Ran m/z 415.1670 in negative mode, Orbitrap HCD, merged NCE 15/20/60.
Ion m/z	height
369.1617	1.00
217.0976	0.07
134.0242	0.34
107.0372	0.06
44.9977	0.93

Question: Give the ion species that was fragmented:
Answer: [M+HCOO]-
Question: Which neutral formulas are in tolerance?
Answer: C14H31N2O5PS (-0.9 ppm), C21H23FN2O3 (-1.3 ppm), C18H24F2N2O4 (-4.4 ppm); 37 CHNOPSFCl formulas within 5 ppm
Question: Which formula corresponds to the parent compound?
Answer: C21H23FN2O3
Question: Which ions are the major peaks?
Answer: 369.1617 C21H22FN2O3-; 217.0976 C12H13N2O2-; 134.0242 C7H4NO2-; 107.0372 C6H5NO-; 44.9977 CHO2-
Question: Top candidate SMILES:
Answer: c1ccc(F)c(C(C)N2CCC(C(=O)Nc3ccc4c(c3)OCO4)CC2)c1
